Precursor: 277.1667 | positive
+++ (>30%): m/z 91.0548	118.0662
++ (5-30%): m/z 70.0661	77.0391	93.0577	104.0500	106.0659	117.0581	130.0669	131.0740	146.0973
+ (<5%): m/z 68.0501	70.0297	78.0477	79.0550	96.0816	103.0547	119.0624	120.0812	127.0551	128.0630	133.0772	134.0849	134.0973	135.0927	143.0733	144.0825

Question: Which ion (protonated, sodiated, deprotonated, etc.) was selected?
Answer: [M+H]+
Question: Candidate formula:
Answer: C14H20N4O2
Question: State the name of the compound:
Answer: {1-oxo-1-[3-(phenylamino)pyrrolidin-1-yl]propan-2-yl}urea
Question: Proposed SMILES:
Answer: CC(NC(N)=O)C(=O)N1CCC(Nc2ccccc2)C1
Question: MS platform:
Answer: Bruker timsTOF Pro 2
Question: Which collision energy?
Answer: 60 eV
Question: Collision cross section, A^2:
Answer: 161.9
